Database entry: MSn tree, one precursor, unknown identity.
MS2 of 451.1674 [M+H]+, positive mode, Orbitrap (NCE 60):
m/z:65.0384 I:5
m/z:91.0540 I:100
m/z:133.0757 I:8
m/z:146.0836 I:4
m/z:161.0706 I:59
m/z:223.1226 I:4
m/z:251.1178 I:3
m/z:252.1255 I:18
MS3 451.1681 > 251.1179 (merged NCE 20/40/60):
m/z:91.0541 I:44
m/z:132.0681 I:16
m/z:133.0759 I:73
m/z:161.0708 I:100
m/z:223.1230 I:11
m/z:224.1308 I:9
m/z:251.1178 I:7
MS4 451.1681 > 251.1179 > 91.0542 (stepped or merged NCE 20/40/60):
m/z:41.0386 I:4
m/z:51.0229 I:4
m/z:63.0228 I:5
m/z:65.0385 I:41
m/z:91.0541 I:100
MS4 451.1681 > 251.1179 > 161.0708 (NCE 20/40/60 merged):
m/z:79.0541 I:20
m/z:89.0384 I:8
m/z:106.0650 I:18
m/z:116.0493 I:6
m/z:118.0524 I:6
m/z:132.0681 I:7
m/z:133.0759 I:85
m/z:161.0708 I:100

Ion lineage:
C25H27N2O4S+ -(C9H12O3S)-> C16H15N2O+ -(C9H8N2O)-> C7H7+
C25H27N2O4S+ -(C9H12O3S)-> C16H15N2O+ -(C7H6)-> C9H9N2O+
Q: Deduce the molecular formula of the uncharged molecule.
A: C25H26N2O4S
Q: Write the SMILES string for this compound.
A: CCOc1ccc(C)cc1S(=O)(=O)Nc1ccc2c(c1)CCC(=O)N2Cc1ccccc1
